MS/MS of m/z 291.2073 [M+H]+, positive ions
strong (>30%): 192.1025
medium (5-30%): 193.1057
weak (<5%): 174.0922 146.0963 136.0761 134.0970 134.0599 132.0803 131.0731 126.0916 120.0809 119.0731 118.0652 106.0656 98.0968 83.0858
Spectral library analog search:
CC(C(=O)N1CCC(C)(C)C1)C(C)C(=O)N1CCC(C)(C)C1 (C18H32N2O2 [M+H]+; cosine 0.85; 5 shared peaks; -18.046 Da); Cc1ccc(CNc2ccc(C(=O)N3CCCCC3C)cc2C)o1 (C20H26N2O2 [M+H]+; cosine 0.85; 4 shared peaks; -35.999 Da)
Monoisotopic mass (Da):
290.1994
Elemental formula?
C17H26N2O2
Propose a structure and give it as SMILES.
Cc1cc(C(=O)N2CCCCC2C)ccc1NCCCO
Instrument:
Bruker timsTOF Pro 2
Collision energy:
40 eV
Collision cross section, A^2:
175.9
